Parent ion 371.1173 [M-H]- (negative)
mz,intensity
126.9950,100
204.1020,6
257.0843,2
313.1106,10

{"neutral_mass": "372.1241", "formula": "C20H21ClN2O3", "fragments": "313.1106 C18H18ClN2O-; 204.1020 C12H14NO2-; 126.9950 C6H4ClO-", "smiles": "Cc1ccc(NC(=O)COc2ccc(Cl)cc2)cc1N1CCCCC1=O", "instrument": "Orbitrap ID-X", "collision_energy": "NCE 60"}
